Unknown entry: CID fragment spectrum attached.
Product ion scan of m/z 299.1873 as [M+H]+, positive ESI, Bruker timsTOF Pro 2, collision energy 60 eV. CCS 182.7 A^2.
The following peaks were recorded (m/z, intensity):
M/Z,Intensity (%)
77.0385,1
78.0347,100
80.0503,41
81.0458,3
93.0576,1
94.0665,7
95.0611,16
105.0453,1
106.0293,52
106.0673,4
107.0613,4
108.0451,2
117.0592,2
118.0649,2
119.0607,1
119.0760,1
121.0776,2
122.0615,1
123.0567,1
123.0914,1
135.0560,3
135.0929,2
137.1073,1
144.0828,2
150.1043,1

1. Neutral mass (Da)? 298.1794
2. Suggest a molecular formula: C17H22N4O
3. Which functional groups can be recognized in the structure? amide; pyridine; piperidine; pyrazole
4. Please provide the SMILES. CCCn1nccc1C1CCN(C(=O)c2ccncc2)CC1
